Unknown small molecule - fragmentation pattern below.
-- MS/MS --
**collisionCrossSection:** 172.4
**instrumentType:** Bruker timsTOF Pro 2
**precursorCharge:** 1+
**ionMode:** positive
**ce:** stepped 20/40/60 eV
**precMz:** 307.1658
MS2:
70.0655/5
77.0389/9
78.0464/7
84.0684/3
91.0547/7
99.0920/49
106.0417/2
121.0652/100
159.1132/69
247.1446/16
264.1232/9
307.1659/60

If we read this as [M+H]+, the neutral should be 307.1658 - 1.0073 = 306.1585 Da.
Tolerance 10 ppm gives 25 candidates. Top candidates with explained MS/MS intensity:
C9H22N8O2S -0.4 ppm, 97%
C16H22N2O4 +1.8 ppm, 100%
C10H23N6O3P +5.2 ppm, 100%
C9H19FN8O3 +6.9 ppm, 97%
Result: C16H22N2O4 (+1.8 ppm, RDBE 7). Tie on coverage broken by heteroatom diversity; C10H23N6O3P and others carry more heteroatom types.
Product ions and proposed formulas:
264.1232 C14H18NO4+, loss of C2H5N
247.1446 C14H19N2O2+, loss of acetic acid (C2H4O2)
159.1132 C7H15N2O2+, loss of C9H8O2
121.0652 C8H9O+, loss of C8H14N2O3; methoxybenzyl
99.0920 C5H11N2+, loss of C11H12O4
Conclusion: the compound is COc1ccc(CC(=O)N2CCN(CCC(=O)O)CC2)cc1, formula C16H22N2O4.
